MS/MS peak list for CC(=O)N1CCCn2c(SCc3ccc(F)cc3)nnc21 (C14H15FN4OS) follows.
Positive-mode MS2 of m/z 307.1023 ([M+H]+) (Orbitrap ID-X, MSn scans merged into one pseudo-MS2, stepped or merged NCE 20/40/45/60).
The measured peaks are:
Product m/z	RelativeIntensity
307.102	1000
109.045	690
156.046	548
83.029	283
265.092	239
96.055	193
198.057	140
57.013	137
56.049	95
63.023	62
155.038	61
169.054	50
59.029	45
97.063	36
97.040	34
141.023	30
128.028	25
71.990	23
84.068	21
89.038	21
